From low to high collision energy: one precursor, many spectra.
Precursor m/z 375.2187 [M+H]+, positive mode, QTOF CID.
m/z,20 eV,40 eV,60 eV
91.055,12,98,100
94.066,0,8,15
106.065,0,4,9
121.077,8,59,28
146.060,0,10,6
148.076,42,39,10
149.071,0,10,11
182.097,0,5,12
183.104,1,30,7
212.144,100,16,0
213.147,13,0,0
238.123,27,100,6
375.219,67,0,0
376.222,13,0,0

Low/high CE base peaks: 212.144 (C15H18N+) / 91.055 (C7H7+).
{"fragments": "238.123 C16H16NO+; 212.144 C15H18N+; 183.104 C13H13N+; 182.097 C13H12N+; 149.071 C8H9N2O+; 148.076 C9H10NO+; 121.077 C7H9N2+; 94.066 C6H8N+", "formula": "C23H26N4O", "name": "4-[benzyl(ethyl)amino]-N-(4,5,6,7-tetrahydro-1H-indazol-5-yl)benzamide", "smiles": "CCN(Cc1ccccc1)c1ccc(C(=O)NC2CCc3[nH]ncc3C2)cc1"}
